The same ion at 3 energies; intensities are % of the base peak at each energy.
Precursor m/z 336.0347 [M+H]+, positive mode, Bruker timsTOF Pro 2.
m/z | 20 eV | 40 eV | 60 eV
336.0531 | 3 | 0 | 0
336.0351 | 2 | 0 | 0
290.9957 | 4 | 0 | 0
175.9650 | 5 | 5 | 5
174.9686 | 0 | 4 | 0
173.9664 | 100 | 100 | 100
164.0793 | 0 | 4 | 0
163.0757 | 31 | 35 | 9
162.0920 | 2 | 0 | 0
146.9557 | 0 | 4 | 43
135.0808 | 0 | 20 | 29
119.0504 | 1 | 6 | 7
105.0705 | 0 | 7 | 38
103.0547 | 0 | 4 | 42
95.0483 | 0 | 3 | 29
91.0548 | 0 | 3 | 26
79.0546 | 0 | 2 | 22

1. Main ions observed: 173.9664 C4H5BrN3+, 163.0757 C10H11O2+, 135.0808 C9H11O+, 105.0705 C8H9+, 103.0547 C8H7+, 95.0483 C6H7O+, 91.0548 C7H7+, 79.0546 C6H7+
2. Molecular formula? C14H14BrN3O2
3. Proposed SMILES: COc1ccc2c(c1)OCCC2Nc1ncncc1Br
